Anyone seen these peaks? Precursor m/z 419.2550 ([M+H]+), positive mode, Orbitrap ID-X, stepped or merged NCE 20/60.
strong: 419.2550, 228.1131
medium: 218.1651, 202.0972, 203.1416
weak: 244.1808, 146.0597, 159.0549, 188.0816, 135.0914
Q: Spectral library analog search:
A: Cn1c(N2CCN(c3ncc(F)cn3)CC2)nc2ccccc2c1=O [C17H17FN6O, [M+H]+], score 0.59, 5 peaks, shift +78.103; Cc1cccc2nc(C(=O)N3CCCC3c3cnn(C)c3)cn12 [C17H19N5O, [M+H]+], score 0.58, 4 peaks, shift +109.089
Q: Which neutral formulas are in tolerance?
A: C18H37F3N2O3S (+0.1 ppm), C24H38N2S2 (+0.2 ppm), C24H30N6O (-0.9 ppm), C23H34N2O5 (+2.3 ppm), C20H38ClF3O3 (+3.7 ppm); 36 CHNOPSFCl formulas within 5 ppm
Q: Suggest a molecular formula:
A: C24H30N6O
Q: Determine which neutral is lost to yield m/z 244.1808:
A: C9H9N3O
Q: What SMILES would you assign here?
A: Cn1c(N2CCN(c3nc(C(C)(C)C)nc4c3CCC4)CC2)nc2ccccc2c1=O
